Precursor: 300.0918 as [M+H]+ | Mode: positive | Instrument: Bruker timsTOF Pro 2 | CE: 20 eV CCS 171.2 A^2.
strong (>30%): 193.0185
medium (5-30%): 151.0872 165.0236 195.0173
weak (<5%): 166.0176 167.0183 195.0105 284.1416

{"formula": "C14H13N5OS", "smiles": "Cc1cccc(NC(=O)CSc2ncc(C#N)c(N)n2)c1"}
